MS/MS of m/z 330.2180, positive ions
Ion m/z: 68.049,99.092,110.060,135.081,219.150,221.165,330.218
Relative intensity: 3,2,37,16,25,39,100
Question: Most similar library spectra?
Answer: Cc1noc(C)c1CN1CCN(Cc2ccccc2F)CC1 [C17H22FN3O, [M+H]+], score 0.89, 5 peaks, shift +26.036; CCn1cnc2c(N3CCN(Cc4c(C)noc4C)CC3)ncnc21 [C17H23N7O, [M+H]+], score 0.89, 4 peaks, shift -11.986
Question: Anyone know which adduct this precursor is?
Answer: [M+H]+
Question: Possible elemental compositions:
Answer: C19H27N3O2 (+1.2 ppm), C13H29F2N3O4 (-5.7 ppm), C15H23N9 (+9.4 ppm); 20 CHNOPSFCl formulas within 10 ppm
Question: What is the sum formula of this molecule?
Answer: C19H27N3O2
Question: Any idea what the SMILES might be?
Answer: C(Cc1ccc(OC)cc1)N1CCN(Cc2c(C)noc2C)CC1
Question: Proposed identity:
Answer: 1-[(3,5-dimethyl-1,2-oxazol-4-yl)methyl]-4-[2-(4-methoxyphenyl)ethyl]piperazine
Question: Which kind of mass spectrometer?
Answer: Bruker timsTOF Pro 2
Question: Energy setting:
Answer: 20 eV
Question: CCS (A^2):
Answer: 185.0
